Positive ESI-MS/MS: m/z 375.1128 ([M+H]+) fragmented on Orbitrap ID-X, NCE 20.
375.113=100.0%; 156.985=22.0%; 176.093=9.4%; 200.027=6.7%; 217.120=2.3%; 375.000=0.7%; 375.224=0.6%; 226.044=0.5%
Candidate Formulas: C17H24ClFN2S2 (+0.5 ppm), C17H16ClFN6O (-0.8 ppm), C22H18ClF3 (+1.6 ppm); 68 CHNOPSFCl formulas within 5 ppm
Formula: C17H16ClFN6O
Fragments: 200.027 C9H8ClFNO+; 176.093 C8H10N5+; 156.985 C7H3ClFO+
Rdbe: 12
Smiles: Cn1cnc2c(N3CCN(C(=O)c4ccc(Cl)cc4F)CC3)ncnc21
